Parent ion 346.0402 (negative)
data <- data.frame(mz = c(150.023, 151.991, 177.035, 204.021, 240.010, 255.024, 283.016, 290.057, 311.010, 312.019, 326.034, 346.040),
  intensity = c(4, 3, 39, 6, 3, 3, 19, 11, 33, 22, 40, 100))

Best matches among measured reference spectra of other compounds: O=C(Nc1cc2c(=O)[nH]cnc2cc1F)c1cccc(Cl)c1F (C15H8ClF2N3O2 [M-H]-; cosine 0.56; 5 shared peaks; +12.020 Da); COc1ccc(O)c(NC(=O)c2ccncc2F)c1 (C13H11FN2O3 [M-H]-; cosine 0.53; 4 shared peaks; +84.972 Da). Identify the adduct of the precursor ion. [M-H]-. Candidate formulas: C16H11ClFN3O3 (+0.5 ppm), C22H6FN3O (-5.8 ppm), C24H10ClN (-7.8 ppm); 104 CHNOPSFCl formulas within 10 ppm. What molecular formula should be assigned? C16H11ClFN3O3. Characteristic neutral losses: FH (hydrogen fluoride) to 326.034. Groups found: amide, methoxy, benzene ring, pyrimidine, aryl fluoride, aryl chloride. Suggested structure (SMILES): COc1ccc(Cl)cc1C(=O)Nc1cc2c(=O)[nH]cnc2cc1F. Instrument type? Bruker timsTOF Pro 2. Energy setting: 20/40/60 eV combined. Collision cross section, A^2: 171.2.
